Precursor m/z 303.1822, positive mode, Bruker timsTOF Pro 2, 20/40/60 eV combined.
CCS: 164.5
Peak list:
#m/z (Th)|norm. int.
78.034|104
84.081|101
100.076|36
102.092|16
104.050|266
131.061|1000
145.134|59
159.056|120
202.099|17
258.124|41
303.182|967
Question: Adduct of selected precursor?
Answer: [M+H]+
Question: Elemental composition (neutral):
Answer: C16H22N4O2
Question: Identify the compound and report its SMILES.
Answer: CN(C)CC1CN(C(=O)Cc2cnn3ccccc23)CCO1
